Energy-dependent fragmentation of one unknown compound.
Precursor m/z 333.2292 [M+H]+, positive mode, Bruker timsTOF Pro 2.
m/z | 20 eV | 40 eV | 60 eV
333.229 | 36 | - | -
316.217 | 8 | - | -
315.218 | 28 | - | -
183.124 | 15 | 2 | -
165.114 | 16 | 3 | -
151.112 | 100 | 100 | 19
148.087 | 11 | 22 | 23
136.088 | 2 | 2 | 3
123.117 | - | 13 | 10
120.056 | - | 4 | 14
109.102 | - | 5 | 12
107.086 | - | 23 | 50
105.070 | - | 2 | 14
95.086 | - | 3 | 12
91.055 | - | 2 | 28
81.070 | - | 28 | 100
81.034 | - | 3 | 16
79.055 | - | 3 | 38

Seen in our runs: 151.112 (C10H15O+) tops the low-energy scan, 81.070 (C6H9+) tops the high-energy scan.
Question: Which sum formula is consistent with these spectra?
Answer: C18H28N4O2
Question: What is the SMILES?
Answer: CC1(C)CCC(=CC(=O)NCC2CC(c3nnc[nH]3)CC2O)CC1
